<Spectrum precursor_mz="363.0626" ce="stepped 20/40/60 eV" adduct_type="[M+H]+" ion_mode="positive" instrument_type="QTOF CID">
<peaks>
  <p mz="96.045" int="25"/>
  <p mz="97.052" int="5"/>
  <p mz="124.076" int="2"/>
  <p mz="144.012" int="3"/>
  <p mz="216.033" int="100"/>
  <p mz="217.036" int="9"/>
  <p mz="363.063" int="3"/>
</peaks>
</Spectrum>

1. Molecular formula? C14H13F3N2O4S
2. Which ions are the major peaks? 216.033 C8H10NO4S+
3. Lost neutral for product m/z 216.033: C6H4F3N
4. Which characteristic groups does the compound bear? amide; sulfone; benzene ring; aryl fluoride
5. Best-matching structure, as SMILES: Cc1cc(CS(=O)(=O)C(C)C(=O)Nc2ccc(F)c(F)c2F)no1
